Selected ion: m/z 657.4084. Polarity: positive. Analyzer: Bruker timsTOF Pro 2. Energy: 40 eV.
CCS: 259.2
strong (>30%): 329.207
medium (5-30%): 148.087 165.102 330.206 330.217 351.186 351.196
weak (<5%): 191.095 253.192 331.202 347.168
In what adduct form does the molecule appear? [2M+H]+. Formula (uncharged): C17H24N6O. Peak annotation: 329.207 C17H25N6O+; 165.102 C9H13N2O+; 148.087 C8H10N3+. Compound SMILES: Cc1c(C(=O)N2CCCC2c2ccc(N)nn2)cnn1CC(C)C.
